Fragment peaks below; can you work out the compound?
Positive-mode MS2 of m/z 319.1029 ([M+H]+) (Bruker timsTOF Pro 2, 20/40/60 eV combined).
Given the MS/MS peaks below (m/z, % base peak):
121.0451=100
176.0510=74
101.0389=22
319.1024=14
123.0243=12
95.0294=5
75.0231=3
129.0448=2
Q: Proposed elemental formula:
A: C15H15FN4OS
Q: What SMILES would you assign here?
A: CCCc1nnc(SCc2ncc(-c3ccc(F)cc3)o2)[nH]1
